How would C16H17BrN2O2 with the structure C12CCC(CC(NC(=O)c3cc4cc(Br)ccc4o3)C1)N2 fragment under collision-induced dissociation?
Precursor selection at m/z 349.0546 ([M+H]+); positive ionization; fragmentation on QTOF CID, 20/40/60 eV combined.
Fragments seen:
349.0554:999[C16H18BrN2O2+] 332.0283:478[C16H15BrNO2+] 239.9662:425[C9H7BrNO2+] 222.9394:538[C9H4BrO2+] 166.9496:196[C7H4Br+] 118.0416:185[C8H6O+] 110.0969:76[C7H12N+] 93.0699:692[C7H9+] 91.0542:532[C7H7+] 84.0808:299[C5H10N+] 77.0387:455[C6H5+] 67.0543:105[C5H7+]
Collision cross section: 186.9
